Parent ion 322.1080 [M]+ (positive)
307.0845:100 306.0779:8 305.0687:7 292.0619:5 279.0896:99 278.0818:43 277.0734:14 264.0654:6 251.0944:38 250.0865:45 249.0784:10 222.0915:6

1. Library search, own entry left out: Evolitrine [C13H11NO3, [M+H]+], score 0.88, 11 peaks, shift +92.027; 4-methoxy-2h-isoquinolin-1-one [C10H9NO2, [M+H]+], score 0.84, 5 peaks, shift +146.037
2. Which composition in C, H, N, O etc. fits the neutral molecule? C19H16NO4+
3. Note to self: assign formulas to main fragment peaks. 307.0845 C18H13NO4+, 306.0779 C18H12NO4+, 279.0896 C17H13NO3+, 278.0818 C17H12NO3+, 277.0734 C17H11NO3+, 251.0944 C16H13NO2+, 250.0865 C16H12NO2+, 249.0784 C16H11NO2+
4. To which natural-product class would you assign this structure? Alkaloids > Tyrosine alkaloids
5. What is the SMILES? c1cc2cc3[n+](cc2c2c1OCO2)CCc1cc(O)c(OC)cc1-3
6. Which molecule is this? Groenlandicine
7. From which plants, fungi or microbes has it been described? Coptis trifolia, Coptis japonica
8. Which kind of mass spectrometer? Orbitrap ID-X
9. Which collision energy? NCE 60%
